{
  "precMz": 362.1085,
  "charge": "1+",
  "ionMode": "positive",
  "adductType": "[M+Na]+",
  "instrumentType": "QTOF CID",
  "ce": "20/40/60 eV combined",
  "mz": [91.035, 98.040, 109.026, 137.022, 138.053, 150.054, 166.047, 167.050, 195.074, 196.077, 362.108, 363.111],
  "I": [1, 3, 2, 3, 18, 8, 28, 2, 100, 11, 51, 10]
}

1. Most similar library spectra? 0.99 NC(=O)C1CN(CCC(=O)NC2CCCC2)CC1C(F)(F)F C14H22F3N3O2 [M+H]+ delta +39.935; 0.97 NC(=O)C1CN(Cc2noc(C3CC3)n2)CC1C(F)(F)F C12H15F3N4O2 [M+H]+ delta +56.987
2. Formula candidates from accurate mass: C16H16F3N3O2 (-0.5 ppm), C11H19F6N3S (-3.3 ppm), C13H17F4N3O3 (-3.9 ppm), C10H21ClF3N3O4 (+5.9 ppm), C12H22ClF4NO3 (-9.3 ppm); 63 CHNOPSFCl formulas within 10 ppm
3. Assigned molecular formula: C16H16F3N3O2
4. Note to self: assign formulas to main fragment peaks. 195.074 C7H10F3N2O+; 166.047 C6H7F3NO+
5. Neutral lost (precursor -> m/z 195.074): C9H6NNaO
6. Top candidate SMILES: FC(F)(F)C1CN(Cc2cc(-c3ccccc3)on2)CC1C(N)=O
7. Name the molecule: (3S,4S)-1-[(5-phenyl-1,2-oxazol-3-yl)methyl]-4-(trifluoromethyl)pyrrolidine-3-carboxamide
